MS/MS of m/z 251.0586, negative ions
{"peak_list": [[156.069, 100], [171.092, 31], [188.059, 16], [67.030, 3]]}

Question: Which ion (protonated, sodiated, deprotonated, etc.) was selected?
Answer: [M+Cl]-
Question: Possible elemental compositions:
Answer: C9H16ClF3 (-0.3 ppm), C7H13ClN6 (+0.8 ppm), C7H12F4N2O (+2.9 ppm), C12H12N2O2 (-3.1 ppm)
Question: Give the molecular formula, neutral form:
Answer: C12H12N2O2
Question: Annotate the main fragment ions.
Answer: 188.059 C10H8N2O2-, 171.092 C11H11N2-, 156.069 C10H8N2-
Question: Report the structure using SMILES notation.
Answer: CCc1[nH]c(-c2ccccc2)nc1C(=O)O
Question: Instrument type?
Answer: Orbitrap ID-X
Question: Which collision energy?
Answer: 60% (normalized)
